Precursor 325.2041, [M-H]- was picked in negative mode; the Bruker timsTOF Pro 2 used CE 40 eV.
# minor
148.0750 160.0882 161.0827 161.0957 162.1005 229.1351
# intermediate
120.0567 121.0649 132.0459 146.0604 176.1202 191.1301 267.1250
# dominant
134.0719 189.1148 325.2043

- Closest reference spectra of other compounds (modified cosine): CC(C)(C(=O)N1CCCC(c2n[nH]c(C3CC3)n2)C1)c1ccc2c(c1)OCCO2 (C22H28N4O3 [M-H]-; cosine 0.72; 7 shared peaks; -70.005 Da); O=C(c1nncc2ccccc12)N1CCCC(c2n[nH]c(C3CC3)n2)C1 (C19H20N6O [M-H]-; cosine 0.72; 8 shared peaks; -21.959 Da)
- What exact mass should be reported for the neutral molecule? 326.2107
- Suggest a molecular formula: C19H26N4O
- Which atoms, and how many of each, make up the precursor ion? C19H25N4O-
- Substructures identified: methoxy, tertiary amine, benzene ring, piperidine
- Structural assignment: COc1cc(CN2CCCC(c3n[nH]c(C4CC4)n3)C2)ccc1C
